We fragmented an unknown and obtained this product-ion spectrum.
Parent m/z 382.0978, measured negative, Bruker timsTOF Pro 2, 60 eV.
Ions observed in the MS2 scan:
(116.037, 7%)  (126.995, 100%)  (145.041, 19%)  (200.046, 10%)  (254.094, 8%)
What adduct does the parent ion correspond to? [M-H]-
Suggest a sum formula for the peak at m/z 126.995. C6H4ClO-
Proposed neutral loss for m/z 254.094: C6H5ClO
Write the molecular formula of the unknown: C20H18ClN3O3
Canonical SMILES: c1cccc(Cl)c1OC1CCN(C(=O)c2n[nH]c3ccccc3c2=O)CC1
